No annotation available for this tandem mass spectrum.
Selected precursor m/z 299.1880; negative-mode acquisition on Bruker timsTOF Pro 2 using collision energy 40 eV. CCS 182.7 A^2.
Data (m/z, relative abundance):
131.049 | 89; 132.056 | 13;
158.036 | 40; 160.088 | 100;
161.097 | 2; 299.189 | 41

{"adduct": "[M-H]-", "neutral_mass": "300.1950", "precursor_ion": "C17H23N4O-", "fragments": "160.088 C9H10N3-; 158.036 C8H4N3O-; 132.056 C7H6N3-", "formula": "C17H24N4O", "rdbe": "8", "groups": "amide, secondary amine, benzene ring, piperidine, pyrazole", "smiles": "C1CC(CCC(=O)Nc2ccc3cnn(CC)c3c2)CCN1"}
